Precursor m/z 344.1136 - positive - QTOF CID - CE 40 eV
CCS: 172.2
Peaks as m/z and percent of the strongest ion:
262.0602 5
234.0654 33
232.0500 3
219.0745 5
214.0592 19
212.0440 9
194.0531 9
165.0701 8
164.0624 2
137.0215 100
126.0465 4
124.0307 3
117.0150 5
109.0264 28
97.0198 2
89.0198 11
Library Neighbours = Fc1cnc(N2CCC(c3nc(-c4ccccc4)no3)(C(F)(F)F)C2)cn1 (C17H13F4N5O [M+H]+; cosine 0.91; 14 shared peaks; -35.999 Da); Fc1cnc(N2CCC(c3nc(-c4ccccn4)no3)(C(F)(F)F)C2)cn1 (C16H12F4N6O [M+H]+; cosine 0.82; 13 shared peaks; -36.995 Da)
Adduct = [M+H]+
Neutral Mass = 343.1056
Formula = C14H13F4N5O
Fragments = 234.0654 C9H8F4N3+; 219.0745 C9H10F3N2O+; 214.0592 C9H7F3N3+; 109.0264 C4H4F3+; 89.0198 C4H3F2+
Smiles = Fc1cnc(N2CCC(c3nc(C4CC4)no3)(C(F)(F)F)C2)cn1
